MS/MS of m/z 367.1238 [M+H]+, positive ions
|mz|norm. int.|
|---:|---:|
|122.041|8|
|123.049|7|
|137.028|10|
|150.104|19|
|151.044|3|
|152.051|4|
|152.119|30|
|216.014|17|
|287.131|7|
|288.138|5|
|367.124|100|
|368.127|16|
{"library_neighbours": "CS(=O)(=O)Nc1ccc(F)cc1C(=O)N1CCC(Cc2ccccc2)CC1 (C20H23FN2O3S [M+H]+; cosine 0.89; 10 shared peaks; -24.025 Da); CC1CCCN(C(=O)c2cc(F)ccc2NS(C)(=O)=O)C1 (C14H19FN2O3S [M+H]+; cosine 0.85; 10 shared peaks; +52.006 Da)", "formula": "C16H19FN4O3S", "smiles": "CS(=O)(=O)Nc1ccc(F)cc1C(=O)N1CCCC(c2ccn[nH]2)C1", "instrument": "Bruker timsTOF Pro 2", "collision_energy": "20/40/60 eV combined", "ccs": "170.7"}
